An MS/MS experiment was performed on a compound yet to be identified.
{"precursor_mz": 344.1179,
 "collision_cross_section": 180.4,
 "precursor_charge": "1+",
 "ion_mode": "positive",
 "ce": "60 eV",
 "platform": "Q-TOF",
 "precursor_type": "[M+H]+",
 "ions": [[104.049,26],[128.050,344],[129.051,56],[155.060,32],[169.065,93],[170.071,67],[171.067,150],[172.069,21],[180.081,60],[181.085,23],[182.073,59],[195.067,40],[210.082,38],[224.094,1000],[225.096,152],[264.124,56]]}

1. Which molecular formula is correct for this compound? C16H17N5O2S
2. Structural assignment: CS(=O)(=O)C1CCN(c2cc(-c3ccccc3)nc3ncnn23)C1
